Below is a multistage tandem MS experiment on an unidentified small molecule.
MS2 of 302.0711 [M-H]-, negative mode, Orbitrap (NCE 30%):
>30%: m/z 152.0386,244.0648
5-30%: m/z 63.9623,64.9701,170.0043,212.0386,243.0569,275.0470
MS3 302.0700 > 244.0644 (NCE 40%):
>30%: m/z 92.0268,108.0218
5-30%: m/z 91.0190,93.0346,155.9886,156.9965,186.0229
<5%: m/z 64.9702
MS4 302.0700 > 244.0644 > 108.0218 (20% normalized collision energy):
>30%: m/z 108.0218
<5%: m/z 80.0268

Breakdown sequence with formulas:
C12H16NO6S- -(C2H2O2)-> C10H14NO4S- -(C4H10NO2S)-> C6H4O2-
State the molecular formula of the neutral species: C12H17NO6S. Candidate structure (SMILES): COCCN(C)S(=O)(=O)c1ccc(C(=O)O)cc1OC.
